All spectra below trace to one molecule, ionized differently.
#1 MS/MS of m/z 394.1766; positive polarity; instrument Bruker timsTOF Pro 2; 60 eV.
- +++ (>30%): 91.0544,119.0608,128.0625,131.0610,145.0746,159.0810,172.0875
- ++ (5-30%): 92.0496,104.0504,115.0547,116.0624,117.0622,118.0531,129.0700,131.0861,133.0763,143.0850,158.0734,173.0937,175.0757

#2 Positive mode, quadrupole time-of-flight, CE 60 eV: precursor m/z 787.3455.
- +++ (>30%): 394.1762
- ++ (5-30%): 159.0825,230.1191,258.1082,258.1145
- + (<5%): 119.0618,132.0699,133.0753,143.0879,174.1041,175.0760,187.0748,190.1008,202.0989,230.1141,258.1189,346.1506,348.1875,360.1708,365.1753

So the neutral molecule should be 393.1693 from 394.1766 as [M+H]+; 393.1691 from 787.3455 as [2M+H]+.
Formula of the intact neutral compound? C22H23N3O4
Top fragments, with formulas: from the [2M+H]+ precursor, 230.1191 C14H16NO2+, 175.0760 C11H11O2+, 174.1041 C10H12N3+, 159.0825 C11H11O+, 119.0618 C7H7N2+
Connectivity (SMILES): Cc1ccc2c(CN3CCN(c4ccccc4[N+](=O)[O-])CC3)cc(=O)oc2c1C
